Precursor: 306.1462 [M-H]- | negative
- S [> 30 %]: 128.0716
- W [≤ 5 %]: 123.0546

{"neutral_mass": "307.1532", "formula": "C15H21N3O4", "fragments": "128.0716 C6H10NO2-", "name": "1-[4-(3-cyclopropyl-1,2,4-oxadiazol-5-yl)butanoyl]-3-methylpyrrolidine-3-carboxylic acid", "smiles": "CC1(C(=O)O)CCN(C(=O)CCCc2nc(C3CC3)no2)C1", "instrument": "Bruker timsTOF Pro 2", "collision_energy": "40 eV", "ccs": "192.3"}
